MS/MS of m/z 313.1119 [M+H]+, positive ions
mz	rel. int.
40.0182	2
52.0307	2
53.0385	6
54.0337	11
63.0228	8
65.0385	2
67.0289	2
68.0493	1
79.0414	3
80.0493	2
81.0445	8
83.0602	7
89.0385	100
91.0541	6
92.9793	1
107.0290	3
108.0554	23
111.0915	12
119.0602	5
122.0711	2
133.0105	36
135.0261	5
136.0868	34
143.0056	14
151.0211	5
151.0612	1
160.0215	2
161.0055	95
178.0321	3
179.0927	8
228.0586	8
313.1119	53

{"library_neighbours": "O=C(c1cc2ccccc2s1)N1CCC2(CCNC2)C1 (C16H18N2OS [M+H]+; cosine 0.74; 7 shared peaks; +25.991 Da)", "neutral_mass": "312.1045", "formula": "C16H16N4OS", "groups": "amide, benzene ring, thiophene, pyrazole", "smiles": "CCn1ncc(C=NNC(=O)c2csc3ccccc23)c1C", "instrument": "Orbitrap ID-X, MSn scans merged into one pseudo-MS2", "collision_energy": "NCE 20/30/40/60 merged"}
